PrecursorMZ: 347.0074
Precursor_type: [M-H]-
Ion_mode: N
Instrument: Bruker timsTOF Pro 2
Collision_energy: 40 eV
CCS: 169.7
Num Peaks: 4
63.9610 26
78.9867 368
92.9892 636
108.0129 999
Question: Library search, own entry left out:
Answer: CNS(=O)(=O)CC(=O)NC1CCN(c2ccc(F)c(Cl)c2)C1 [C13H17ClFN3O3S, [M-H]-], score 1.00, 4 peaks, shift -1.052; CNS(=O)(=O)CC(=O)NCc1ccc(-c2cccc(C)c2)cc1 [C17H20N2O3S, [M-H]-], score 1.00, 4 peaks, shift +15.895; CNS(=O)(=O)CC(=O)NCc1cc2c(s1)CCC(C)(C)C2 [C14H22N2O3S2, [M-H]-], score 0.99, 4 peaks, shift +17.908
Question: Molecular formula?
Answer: C12H17BrN2O3S
Question: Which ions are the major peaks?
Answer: 108.0129 C2H6NO2S-; 92.9892 CH3NO2S-; 78.9867 CH3O2S-
Question: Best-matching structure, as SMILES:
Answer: CNS(=O)(=O)CC(=O)NC(C)Cc1ccc(Br)cc1
